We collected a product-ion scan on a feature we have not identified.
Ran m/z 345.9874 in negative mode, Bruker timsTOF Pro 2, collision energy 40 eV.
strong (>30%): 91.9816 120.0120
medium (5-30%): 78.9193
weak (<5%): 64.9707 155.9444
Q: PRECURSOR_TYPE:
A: [M-H]-
Q: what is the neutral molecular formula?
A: C11H14BrN3O3S
Q: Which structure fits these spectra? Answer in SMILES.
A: O=C(NCCN1CCCS1(=O)=O)c1cncc(Br)c1
